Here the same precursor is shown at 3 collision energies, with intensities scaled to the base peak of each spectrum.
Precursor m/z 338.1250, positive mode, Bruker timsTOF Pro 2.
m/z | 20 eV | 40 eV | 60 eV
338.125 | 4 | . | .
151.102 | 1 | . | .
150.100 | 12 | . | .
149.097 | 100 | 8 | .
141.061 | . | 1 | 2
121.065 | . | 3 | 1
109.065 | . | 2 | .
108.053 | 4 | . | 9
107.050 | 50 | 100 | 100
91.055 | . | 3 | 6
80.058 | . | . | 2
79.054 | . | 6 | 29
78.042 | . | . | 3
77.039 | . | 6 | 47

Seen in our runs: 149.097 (C10H13O+) tops the low-energy scan, 107.050 (C7H7O+) tops the high-energy scan.
- Adduct: [M+H]+
- Peak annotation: 149.097 C10H13O+; 107.050 C7H7O+; 79.054 C6H7+; 77.039 C6H5+
- Which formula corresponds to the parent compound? C17H23NO2S2
- Which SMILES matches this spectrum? CC(C)Oc1ccccc1CS(=O)Cc1csc(C(C)C)n1
